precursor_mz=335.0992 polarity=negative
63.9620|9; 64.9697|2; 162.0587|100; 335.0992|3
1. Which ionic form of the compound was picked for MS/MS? [M-H]-
2. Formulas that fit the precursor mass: C9H23Cl2FN6S (-0.4 ppm), C12H18F2N4O3S (-0.9 ppm), C15H14F6N2 (+1.1 ppm), C13H11F3N8 (+1.8 ppm); 40 CHNOPSFCl formulas within 5 ppm
3. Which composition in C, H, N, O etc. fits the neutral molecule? C12H18F2N4O3S
4. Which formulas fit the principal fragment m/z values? 162.0587 C6H12NO2S-; 63.9620 O2S-
5. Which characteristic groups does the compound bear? sulfone, urea, pyrazole
6. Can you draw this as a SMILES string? CC1CCN(C(=O)Nc2cnn(CC(F)F)c2)CCS1(=O)=O
7. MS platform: Orbitrap ID-X
8. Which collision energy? NCE 20%
